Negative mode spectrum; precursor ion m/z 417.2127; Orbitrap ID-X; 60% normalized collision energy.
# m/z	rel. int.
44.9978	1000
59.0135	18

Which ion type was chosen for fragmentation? [M+HCOO]-. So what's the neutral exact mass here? 372.2148. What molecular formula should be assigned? C19H32O7. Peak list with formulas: 44.9978 CHO2-. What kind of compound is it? Lipids and lipid-like molecules / Prenol lipids. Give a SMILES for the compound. O1C(CO)C(O)C(O)C(O)C1OC1CC(C)C(C=CC(C)=O)C(C)(C)C1.
